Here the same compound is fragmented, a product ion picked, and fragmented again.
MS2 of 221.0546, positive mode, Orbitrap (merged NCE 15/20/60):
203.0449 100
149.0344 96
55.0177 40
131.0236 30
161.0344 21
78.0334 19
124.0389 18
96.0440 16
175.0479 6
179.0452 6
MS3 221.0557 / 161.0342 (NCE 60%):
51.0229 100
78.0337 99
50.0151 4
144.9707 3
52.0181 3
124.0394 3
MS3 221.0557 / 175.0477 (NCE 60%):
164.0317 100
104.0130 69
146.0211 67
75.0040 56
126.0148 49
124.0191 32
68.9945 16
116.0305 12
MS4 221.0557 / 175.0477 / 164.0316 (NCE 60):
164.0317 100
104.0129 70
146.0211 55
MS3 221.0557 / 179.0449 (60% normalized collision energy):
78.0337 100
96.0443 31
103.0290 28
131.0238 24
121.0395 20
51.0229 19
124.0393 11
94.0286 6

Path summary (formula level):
C10H9N2O4+, minus C2H4O2 gives C8H5N2O2+
C10H9N2O4+, minus C2H2O gives C8H7N2O3+
1. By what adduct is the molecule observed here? [M+H]+
2. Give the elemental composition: C10H8N2O4
3. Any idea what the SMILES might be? O=C(O)CCN1C(=O)c2cccnc2C1=O
